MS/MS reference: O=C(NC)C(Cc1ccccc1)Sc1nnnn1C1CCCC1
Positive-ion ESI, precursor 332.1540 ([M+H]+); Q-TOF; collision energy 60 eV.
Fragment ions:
intermediate: 77.0391 [C6H5+],103.0546 [C8H7+],104.0622 [C8H8+],105.0698 [C8H9+],115.0545 [C9H7+],134.0969 [C9H12N+] | dominant: 91.0545 [C7H7+],135.0267 [C8H7S+]
